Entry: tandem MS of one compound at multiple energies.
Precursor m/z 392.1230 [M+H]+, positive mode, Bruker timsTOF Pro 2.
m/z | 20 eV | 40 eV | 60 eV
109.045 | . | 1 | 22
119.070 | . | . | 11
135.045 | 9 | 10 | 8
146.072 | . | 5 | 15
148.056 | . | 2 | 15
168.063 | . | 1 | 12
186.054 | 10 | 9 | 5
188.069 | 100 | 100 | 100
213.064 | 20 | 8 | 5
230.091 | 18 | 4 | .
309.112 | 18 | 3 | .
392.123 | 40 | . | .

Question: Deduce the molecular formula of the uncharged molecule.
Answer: C19H16F3N3O3
Question: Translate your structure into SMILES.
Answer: FC(F)(F)Cc1cccc(NCc2noc(C3COc4ccccc4O3)n2)c1
